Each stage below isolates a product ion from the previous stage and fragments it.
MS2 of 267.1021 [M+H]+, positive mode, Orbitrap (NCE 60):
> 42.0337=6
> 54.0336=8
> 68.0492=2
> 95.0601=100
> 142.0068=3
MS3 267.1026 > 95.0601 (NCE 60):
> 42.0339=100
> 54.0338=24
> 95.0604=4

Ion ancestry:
C10H15N6OS+ -(C5H8N4OS)-> C5H7N2+
1. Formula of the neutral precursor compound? C10H14N6OS
2. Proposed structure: Cc1nnc(NC(=O)N(C)Cc2cnn(C)c2)s1
